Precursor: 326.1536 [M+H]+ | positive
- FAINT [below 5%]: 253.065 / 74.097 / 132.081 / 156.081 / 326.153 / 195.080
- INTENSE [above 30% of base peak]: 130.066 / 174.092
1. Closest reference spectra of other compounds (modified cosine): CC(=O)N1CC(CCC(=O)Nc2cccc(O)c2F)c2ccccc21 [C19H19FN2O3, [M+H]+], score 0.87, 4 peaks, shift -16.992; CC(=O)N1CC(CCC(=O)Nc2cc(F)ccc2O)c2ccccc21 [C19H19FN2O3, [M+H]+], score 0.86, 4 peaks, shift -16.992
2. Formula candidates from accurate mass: C15H23N3O3S (+1.0 ppm), C13H25F2N3S2 (+1.6 ppm), C13H28NO4PS (-4.1 ppm), C9H24N7O2PS (+4.1 ppm), C12H25Cl2N5O (+8.3 ppm); 36 CHNOPSFCl formulas within 10 ppm
3. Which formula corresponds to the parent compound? C15H23N3O3S
4. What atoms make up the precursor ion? C15H24N3O3S+
5. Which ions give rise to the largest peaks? 253.065 C11H13N2O3S+; 174.092 C11H12NO+; 130.066 C9H8N+
6. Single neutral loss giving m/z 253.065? C4H11N
7. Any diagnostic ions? 130.066 = indolylmethyl (quinolinium)
8. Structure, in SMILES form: c1ccc2[nH]cc(CC(CO)NS(=O)(=O)N(C)C(C)C)c2c1
9. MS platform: Bruker timsTOF Pro 2
10. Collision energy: 20 eV
11. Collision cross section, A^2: 170.7
